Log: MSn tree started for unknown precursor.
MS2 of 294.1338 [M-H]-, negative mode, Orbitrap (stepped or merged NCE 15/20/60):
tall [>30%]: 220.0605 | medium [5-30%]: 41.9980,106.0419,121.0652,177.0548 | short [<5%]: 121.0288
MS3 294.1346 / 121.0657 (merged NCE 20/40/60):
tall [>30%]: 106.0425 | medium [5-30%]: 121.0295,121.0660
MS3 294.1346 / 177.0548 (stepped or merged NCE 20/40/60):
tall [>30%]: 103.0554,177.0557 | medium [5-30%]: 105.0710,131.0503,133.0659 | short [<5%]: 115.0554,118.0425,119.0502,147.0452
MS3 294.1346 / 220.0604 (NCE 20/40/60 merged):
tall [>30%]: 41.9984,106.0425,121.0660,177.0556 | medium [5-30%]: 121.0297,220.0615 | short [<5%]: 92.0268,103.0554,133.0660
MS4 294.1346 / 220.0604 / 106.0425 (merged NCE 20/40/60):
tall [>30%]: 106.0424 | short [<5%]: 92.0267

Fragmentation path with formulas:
C15H20NO5-, minus C7H11NO4 gives C8H9O-
C15H20NO5-, minus C5H11NO2 gives C10H9O3-
C15H20NO5-, minus C4H10O gives C11H10NO4-, minus C4H4NO3 gives C7H6O-
1. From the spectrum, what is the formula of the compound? C15H21NO5
2. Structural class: Organic acids and derivatives > Carboxylic acids and derivatives
3. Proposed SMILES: COc1cccc(CC(NC(=O)OC(C)(C)C)C(=O)O)c1
4. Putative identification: Boc-3-Methoxy-L-Phenylalanine
